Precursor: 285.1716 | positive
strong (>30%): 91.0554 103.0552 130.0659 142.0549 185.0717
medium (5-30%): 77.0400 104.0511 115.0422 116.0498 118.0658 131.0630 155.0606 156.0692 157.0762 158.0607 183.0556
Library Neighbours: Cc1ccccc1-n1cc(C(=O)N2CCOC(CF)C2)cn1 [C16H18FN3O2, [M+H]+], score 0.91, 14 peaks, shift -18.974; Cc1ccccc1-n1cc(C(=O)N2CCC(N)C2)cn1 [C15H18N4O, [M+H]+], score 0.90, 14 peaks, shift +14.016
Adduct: [M+H]+
Candidate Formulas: C16H20N4O (+2.2 ppm), C12H25FO6 (+2.8 ppm), C14H25N2O2P (-3.7 ppm), C10H22F2N4O3 (-5.9 ppm), C13H26F2O2S (+7.6 ppm); 17 CHNOPSFCl formulas within 10 ppm
Formula: C16H20N4O
Precursor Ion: C16H21N4O+
Fragments: 185.0717 C11H9N2O+, 183.0556 C11H7N2O+, 157.0762 C10H9N2+, 156.0692 C10H8N2+, 155.0606 C10H7N2+, 142.0549 C9H6N2+, 91.0554 C7H7+, 77.0400 C6H5+
Rdbe: 9
Smiles: Cc1ccccc1-n1cc(C(=O)N2CCC(N)CC2)cn1
Name: 1-[1-(2-methylphenyl)-1H-pyrazole-4-carbonyl]piperidin-4-amine
Instrument: Bruker timsTOF Pro 2
Collision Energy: 60 eV
Ccs: 172.6
